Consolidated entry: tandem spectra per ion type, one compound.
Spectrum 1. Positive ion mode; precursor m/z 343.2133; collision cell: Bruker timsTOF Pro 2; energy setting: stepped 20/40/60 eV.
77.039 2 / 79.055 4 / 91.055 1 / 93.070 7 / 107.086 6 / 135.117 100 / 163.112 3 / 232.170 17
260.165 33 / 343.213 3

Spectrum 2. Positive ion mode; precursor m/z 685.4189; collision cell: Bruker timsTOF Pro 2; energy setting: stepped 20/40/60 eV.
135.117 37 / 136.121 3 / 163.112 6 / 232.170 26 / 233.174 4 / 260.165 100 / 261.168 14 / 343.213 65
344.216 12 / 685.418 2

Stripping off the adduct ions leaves 342.2060 from 343.2133 as [M+H]+, 342.2058 from 685.4189 as [2M+H]+.
Formula: C19H26N4O2
Fragments: from the [2M+H]+ precursor, 343.213 C19H27N4O2+, 260.165 C16H22NO2+, 232.170 C15H22NO+, 163.112 C11H15O+, 135.117 C10H15+
Smiles: O=C(Nc1cn[nH]c1)C1CCCN1C(=O)C12CC3CC(CC(C3)C1)C2
